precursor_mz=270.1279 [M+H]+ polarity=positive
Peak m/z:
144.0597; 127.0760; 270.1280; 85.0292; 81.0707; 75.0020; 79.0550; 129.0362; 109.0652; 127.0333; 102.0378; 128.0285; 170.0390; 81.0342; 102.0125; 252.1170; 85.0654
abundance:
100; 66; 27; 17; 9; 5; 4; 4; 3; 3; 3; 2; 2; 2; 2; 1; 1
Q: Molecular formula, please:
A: C12H19N3O2S
Q: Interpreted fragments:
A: 144.0597 C5H10N3S+, 127.0760 C7H11O2+, 85.0292 C4H5O2+, 81.0707 C6H9+, 79.0550 C6H7+
Q: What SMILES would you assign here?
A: C1CCC(CCC(=O)Nc2nnc(C(C)C)s2)O1
Q: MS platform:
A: Bruker timsTOF Pro 2
Q: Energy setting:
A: 20/40/60 eV combined
Q: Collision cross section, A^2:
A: 160.9
